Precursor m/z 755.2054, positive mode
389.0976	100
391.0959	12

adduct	[2M+Na]+
formula	C17H22N2O3S2
precursor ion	C34H44N4NaO6S4+
instrument	Bruker timsTOF Pro 2
collision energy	40 eV
ccs	264.5
